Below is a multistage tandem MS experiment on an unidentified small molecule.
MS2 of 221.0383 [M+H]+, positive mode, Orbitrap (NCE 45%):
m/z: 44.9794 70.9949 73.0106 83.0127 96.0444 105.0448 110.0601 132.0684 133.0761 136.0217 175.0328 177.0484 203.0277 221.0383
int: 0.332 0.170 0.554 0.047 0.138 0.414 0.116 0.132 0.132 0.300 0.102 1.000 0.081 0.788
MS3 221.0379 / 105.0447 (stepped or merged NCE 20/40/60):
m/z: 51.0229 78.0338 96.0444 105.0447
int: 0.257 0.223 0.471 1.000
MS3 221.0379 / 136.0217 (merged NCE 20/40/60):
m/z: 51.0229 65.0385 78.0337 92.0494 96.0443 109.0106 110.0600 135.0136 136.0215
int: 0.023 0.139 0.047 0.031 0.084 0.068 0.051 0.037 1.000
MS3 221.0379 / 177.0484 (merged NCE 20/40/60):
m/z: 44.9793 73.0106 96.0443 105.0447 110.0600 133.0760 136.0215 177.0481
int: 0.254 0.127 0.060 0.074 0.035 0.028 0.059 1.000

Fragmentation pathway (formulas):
C10H9N2O2S+, minus CO2 gives C9H9N2S+
{"formula": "C10H8N2O2S", "smiles": "Cc1nc(-c2ccccn2)sc1C(=O)O"}
